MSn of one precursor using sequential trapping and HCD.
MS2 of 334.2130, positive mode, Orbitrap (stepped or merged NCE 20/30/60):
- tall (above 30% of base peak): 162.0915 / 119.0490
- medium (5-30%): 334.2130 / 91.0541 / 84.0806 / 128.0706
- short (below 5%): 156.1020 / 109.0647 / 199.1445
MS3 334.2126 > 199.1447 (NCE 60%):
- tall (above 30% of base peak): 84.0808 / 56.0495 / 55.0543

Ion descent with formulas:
C18H28N3O3+ -(C8H9NO)-> C10H19N2O2+
Question: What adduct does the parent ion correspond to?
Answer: [M+H]+
Question: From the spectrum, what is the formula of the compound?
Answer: C18H27N3O3
Question: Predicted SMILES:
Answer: CCOC(=O)N1CCC(NCCNC(=O)c2ccccc2C)CC1
